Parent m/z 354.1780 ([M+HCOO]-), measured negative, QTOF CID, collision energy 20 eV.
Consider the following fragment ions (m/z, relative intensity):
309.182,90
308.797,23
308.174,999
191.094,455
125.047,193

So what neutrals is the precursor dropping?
CH2O2 (formic acid from the adduct) to 308.174
Deduce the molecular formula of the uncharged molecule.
C14H23N5O3
double_bond_equivalents:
6
Present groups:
amide, piperidine, imidazole
Structure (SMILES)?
Nc1c(C(N)=O)ncn1C1CCN(C(=O)COC(C)C)CC1
State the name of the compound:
5-amino-1-{1-[2-(propan-2-yloxy)acetyl]piperidin-4-yl}-1H-imidazole-4-carboxamide
